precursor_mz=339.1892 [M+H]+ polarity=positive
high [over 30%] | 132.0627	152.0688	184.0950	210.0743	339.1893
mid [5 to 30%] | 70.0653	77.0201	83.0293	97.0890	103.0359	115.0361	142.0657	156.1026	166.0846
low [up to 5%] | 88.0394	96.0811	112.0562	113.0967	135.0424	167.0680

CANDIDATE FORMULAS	C15H25F3N2O3 (+0.6 ppm), C10H23FN8O4 (-2.1 ppm), C12H26N4O7 (+5.2 ppm); 33 CHNOPSFCl formulas within 10 ppm
FORMULA	C15H25F3N2O3
GROUPS	methoxy, urea, piperidine, trifluoromethyl
SMILES	COC1(C(F)(F)F)CCN(C(=O)NCCC2CCOCC2)CC1
INSTRUMENT	Bruker timsTOF Pro 2
COLLISION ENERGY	stepped 20/40/60 eV
CCS	175.1
